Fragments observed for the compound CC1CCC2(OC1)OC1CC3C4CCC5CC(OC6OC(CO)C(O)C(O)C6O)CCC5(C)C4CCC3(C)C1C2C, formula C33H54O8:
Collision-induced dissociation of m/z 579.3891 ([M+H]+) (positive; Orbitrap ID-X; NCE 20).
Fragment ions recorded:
255.211, int 1000 / 579.388, int 474 / 273.222, int 404 / 435.274, int 244 / 285.258, int 57 / 115.075, int 44
